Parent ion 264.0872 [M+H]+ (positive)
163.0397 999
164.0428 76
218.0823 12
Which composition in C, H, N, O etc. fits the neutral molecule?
C13H13NO5
Major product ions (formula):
163.0397 C9H7O3+
Best-matching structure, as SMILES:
O=C(NC1(C(=O)O)CC1)c1cccc2c1OCCO2
MS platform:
Bruker timsTOF Pro 2
Which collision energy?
20 eV
Collision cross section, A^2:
155.8
